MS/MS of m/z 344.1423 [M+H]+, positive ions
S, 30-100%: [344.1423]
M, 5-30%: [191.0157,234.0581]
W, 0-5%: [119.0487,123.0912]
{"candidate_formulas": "C18H21N3O2S (-1.2 ppm), C16H15F2N7 (-2.0 ppm), C20H22ClNO2 (+3.3 ppm), C9H20F2N7O3P (+4.9 ppm); 28 CHNOPSFCl formulas within 5 ppm", "formula": "C18H21N3O2S", "fragments": "234.0581 C12H12NO2S+; 191.0157 C10H7O2S+", "rdbe": "10", "smiles": "CN(Cc1cn(CC)nc1C)S(=O)(=O)c1ccc2ccccc2c1", "instrument": "Orbitrap ID-X", "collision_energy": "NCE 20"}
